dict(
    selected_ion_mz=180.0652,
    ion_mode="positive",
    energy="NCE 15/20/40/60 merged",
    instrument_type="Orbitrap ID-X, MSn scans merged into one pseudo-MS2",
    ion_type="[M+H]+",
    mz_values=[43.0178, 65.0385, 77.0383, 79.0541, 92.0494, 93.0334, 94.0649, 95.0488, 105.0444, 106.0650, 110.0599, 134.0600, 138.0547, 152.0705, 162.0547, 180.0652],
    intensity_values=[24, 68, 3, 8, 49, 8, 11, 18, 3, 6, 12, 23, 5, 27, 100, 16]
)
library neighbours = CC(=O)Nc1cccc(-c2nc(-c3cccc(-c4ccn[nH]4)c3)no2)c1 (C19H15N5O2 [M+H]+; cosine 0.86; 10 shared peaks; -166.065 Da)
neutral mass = 179.0582
candidate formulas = C7H11F2NS (-0.6 ppm), C9H9NO3 (-1.8 ppm), C4H10ClN5O (+3.0 ppm)
formula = C9H9NO3
fragments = 162.0547 C9H8NO2+; 152.0705 C8H10NO2+; 134.0600 C8H8NO+; 92.0494 C6H6N+; 43.0178 C2H3O+
name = 3-Acetamidobenzoic acid
smiles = c1ccc(NC(C)=O)cc1C(=O)O
